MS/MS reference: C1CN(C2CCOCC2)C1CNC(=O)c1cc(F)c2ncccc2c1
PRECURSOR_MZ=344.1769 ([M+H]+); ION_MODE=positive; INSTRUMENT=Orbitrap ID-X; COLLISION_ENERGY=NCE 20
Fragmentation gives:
| m/z | rel. int. | ion |
|---|---|---|
| 114.0909 | 999 | C6H12NO+ |
| 231.0929 | 767 | C13H12FN2O+ |
| 344.1775 | 241 | C19H23FN3O2+ |
| 70.0648 | 223 | C4H8N+ |
| 154.1223 | 149 | C9H16NO+ |
| 110.0959 | 23 | C7H12N+ |
